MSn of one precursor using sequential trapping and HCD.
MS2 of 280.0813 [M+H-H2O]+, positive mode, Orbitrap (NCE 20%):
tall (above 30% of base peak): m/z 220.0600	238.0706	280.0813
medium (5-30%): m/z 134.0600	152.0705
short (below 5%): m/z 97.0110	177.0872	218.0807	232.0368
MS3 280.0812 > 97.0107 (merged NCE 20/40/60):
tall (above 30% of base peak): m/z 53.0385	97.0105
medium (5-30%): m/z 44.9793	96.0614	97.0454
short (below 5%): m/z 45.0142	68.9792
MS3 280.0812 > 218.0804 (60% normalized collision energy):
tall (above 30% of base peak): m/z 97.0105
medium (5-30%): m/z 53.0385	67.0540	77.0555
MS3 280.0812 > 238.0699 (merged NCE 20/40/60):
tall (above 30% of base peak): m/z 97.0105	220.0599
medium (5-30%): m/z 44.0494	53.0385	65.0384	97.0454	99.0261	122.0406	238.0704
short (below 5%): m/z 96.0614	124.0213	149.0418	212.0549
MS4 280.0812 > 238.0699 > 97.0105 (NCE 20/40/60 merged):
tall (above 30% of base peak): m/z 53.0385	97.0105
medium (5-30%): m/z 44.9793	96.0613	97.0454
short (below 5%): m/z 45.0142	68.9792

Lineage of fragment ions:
C12H15BNO4S+ -(C7H10BNO4)-> C5H5S+
C12H15BNO4S+ -(CH2O3)-> C11H13BNOS+
C12H15BNO4S+ -(C2H2O)-> C10H13BNO3S+ -(C5H8BNO3)-> C5H5S+
Molecular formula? C12H16BNO5S
Identified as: Vaborbactam
Structure, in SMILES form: O=C(O)CC1CCC(NC(=O)Cc2cccs2)B(O)O1
